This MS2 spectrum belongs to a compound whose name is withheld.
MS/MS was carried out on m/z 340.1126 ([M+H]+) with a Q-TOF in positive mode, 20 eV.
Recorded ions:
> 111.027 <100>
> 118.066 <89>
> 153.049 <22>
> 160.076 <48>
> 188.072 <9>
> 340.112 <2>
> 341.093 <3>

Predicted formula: C18H17N3O2S
Contained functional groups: amide, benzene ring, thiophene
Enter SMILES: CC(=O)N1c2ccccc2CC1c1nc(Cc2ccc(C)s2)no1
